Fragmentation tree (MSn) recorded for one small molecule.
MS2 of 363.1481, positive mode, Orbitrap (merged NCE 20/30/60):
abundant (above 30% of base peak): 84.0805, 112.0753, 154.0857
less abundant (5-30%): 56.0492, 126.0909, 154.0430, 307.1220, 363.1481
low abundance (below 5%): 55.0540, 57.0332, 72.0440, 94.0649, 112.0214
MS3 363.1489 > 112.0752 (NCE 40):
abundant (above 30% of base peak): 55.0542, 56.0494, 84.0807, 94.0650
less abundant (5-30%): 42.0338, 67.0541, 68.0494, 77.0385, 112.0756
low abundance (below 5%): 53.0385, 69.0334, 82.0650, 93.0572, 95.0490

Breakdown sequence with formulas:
C17H23N4O3S+ -(C11H13N3O2S)-> C6H10NO+
{"adduct": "[M+H]+", "formula": "C17H22N4O3S", "smiles": "CCc1nnc(-c2cc(NC(=O)C3CCN(C(C)=O)CC3)c(C)s2)o1", "name": "1-ACETYL-N-[5-(5-ETHYL-1,3,4-OXADIAZOL-2-YL)-2-METHYLTHIOPHEN-3-YL]PIPERIDINE-4-CARBOXAMIDE"}
